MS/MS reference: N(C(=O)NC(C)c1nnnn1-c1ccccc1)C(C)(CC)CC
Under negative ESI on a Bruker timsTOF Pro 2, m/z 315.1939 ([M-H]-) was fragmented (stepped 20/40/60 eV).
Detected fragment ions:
92.0511(62) [C6H6N-]
188.0936(100) [C9H10N5-]
219.1495(10)
315.1939(38) [C16H23N6O-]
Ion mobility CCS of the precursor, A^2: 178.6
